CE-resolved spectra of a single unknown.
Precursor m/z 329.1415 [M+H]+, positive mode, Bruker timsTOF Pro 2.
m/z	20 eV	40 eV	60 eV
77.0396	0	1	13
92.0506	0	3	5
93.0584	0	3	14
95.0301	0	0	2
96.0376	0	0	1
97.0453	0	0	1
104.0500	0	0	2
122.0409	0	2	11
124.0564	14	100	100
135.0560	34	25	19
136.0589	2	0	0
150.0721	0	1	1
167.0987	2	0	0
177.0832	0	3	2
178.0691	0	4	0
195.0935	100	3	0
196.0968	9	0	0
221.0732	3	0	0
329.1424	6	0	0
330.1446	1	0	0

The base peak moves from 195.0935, C10H12FN2O+, at the lowest energy to 124.0564, C7H7FN+, at the highest.
Question: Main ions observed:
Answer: 195.0935 C10H12FN2O+; 124.0564 C7H7FN+; 122.0409 C7H5FN+
Question: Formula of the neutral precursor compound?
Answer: C17H17FN4O2
Question: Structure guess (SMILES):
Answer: O=C(NCc1cccnc1)NC1CCN(c2ccccc2F)C1=O
